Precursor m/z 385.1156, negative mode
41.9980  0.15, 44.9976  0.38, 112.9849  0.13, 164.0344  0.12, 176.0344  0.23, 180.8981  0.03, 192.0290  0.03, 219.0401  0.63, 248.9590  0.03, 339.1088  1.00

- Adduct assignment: [M+HCOO]-
- Enter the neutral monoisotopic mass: 340.1172
- Provide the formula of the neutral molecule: C17H16N4O4
- Which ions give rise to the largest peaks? 339.1088 C17H15N4O4-; 44.9976 CHO2-; 41.9980 CNO-
- Precursor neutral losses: CH2O2 (formic acid from the adduct) to 339.1088
- Any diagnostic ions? 41.9980 = cyanate
- What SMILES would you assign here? C(NC(=O)c1ccc2c(c1)OCO2)c1nc(-c2cccn2CC)no1
- Instrument: Orbitrap ID-X
- Energy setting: 20% (normalized)
